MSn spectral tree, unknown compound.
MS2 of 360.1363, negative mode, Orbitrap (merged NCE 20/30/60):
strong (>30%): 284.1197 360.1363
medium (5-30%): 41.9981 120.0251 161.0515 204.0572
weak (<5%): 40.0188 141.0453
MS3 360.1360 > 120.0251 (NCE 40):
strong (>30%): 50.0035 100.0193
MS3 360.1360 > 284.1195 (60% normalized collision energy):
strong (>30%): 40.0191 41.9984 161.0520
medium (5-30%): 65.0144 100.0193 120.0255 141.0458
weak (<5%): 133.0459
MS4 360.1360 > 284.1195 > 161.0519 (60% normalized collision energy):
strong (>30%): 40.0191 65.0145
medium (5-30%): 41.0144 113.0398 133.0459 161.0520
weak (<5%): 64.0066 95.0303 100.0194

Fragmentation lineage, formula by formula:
C18H19FN3O4- -(C2H4O3)-> C16H15FN3O- -(C7H9NO)-> C9H6FN2-
- What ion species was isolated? [M-H]-
- Empirical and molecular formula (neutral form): C18H20FN3O4
- Compound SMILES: COCC1(C(=O)O)CCN(C(=O)c2cc(-c3ccc(F)cc3)n[nH]2)CC1
